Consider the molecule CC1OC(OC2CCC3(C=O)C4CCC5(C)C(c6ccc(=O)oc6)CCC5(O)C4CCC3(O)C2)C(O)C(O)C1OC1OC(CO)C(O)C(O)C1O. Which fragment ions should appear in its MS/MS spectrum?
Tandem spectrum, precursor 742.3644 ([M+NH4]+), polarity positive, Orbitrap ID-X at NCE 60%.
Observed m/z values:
55.0540(135),69.0331(134),71.0488(240),83.0488(1000),85.0281(673),91.0540(142),97.0282(248),105.0695(116),111.0437(186),117.0698(92),119.0854(141),131.0853(107),133.1008(87),143.0854(145),145.1009(215),161.1324(91)
